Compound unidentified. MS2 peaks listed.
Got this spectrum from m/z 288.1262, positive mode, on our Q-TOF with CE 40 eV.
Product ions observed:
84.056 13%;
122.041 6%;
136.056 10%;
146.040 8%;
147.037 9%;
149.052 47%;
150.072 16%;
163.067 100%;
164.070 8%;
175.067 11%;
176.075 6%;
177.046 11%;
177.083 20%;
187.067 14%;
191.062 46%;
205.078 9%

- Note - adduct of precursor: [M+H]+
- Computed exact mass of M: 287.1182
- Report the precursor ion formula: C14H15FN5O+
- Main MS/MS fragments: 191.062 C10H8FN2O+, 187.067 C11H8FN2+, 177.083 C10H10FN2+, 175.067 C10H8FN2+, 163.067 C9H8FN2+, 150.072 C9H9FN+, 149.052 C8H6FN2+, 84.056 C3H6N3+
- Composition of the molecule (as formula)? C14H14FN5O
- Which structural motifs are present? aniline nitrogen, nitrile, benzene ring, morpholine, aryl fluoride
- Structure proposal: c1(N2CCOC(c3nncn3C)C2)cccc(F)c1C#N
